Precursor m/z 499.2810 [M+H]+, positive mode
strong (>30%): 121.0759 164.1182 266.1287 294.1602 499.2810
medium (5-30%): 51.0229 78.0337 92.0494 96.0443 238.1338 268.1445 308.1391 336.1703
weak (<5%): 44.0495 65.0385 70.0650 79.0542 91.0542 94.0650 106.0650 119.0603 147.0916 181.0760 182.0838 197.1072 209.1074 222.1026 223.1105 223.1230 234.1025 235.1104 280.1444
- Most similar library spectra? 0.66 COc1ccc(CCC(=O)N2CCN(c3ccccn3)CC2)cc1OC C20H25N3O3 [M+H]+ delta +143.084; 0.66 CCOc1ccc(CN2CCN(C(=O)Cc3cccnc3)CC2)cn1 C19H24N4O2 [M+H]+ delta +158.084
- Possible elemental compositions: C27H44FO3PS (+0.9 ppm), C29H34N6O2 (-1.2 ppm), C26H40F6S (-3.5 ppm), C21H41ClF2N6OS (+3.6 ppm), C21H35FN8O5 (+4.6 ppm); 81 CHNOPSFCl formulas within 5 ppm
- Empirical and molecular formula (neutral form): C29H34N6O2
- Parent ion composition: C29H35N6O2+
- Neutral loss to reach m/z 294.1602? C11H15N3O
- Rings/DBs: 16
- Present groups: amide; benzene ring; pyridine; piperazine; pyrazole
- Connectivity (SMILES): CCOc1nc2c(c(C)nn2-c2cccc(C)c2)c(C)c1CCC(=O)N1CCN(c2ccccn2)CC1
- MS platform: Orbitrap ID-X, MSn scans merged into one pseudo-MS2
- Which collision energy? NCE 20/40/45/60 merged
